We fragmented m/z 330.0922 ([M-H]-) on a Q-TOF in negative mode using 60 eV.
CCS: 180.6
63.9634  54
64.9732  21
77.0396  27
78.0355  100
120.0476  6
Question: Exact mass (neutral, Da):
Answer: 331.0991
Question: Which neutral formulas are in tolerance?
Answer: C16H17N3O3S (+1.3 ppm), C12H21F3NO2PS (+3.6 ppm), C12H13N9OS (+9.4 ppm); 66 CHNOPSFCl formulas within 10 ppm
Question: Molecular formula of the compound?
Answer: C16H17N3O3S
Question: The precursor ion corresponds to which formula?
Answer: C16H16N3O3S-
Question: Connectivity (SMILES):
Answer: O=C(c1ccccc1)N1CC(S(=O)(=O)NCc2cccnc2)C1
